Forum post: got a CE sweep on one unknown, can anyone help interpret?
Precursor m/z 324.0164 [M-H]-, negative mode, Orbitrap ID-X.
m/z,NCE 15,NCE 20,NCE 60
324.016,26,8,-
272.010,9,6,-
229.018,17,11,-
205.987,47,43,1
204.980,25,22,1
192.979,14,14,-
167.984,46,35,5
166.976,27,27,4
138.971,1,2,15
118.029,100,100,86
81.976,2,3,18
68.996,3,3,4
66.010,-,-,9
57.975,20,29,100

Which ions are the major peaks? 204.980 C5F3N4S-; 192.979 C4F3N4S-; 118.029 C7H4NO-. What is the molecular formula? C12H6F3N5OS. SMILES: c12ccccc1c(Cc1nn3c(C(F)(F)F)nnc3s1)no2.
